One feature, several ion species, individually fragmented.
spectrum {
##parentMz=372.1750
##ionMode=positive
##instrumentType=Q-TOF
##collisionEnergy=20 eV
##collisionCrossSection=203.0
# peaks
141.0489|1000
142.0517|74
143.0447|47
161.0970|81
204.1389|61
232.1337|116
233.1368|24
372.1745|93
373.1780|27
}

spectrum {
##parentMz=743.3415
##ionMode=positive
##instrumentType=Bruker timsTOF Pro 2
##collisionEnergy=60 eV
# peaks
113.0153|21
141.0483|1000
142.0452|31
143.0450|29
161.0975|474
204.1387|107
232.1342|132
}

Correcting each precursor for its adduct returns 371.1677 from 372.1750 as [M+H]+; 371.1671 from 743.3415 as [2M+H]+.
Formula	C20H25N3O2S
Fragments	from the [2M+H]+ precursor, 232.1342 C14H18NO2+, 204.1387 C13H18NO+, 161.0975 C11H13O+, 141.0483 C6H9N2S+
Smiles	CC(C)(C)c1ccc(C(=O)NC(C)C(=O)Nc2nc(C3CC3)cs2)cc1
